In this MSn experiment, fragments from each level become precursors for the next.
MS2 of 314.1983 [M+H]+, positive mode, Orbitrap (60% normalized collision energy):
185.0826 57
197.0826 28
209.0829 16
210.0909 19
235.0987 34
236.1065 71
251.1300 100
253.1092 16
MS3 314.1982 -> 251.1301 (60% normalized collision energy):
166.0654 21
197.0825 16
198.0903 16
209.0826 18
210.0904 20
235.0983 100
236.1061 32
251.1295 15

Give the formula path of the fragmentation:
C17H24N5O+ -(C2H9NO)-> C15H15N4+
1. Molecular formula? C17H23N5O
2. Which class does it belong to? Quinolines and derivatives / Imidazoquinolines
3. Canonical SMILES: CCNCc1nc2c(N)nc3ccccc3c2n1CC(C)(C)O
4. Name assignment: Gardiquimod
